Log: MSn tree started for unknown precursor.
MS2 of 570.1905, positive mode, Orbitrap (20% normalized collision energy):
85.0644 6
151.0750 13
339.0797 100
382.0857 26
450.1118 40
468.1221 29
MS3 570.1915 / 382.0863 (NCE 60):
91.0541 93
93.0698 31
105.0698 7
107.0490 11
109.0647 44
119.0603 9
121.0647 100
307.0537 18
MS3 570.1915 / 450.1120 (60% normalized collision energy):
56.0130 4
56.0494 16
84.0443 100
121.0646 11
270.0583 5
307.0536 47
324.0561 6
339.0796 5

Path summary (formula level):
C28H32N3O8S+, minus C5H12O3 gives C23H20N3O5S+
{"adduct": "[M+H]+", "formula": "C28H31N3O8S", "name": "Firsocostat", "smiles": "C1(OC(Cn2c(=O)n(C(C)(C)C(=O)O)c(=O)c3c(C)c(-c4ncco4)sc32)c2ccccc2OC)CCOCC1"}
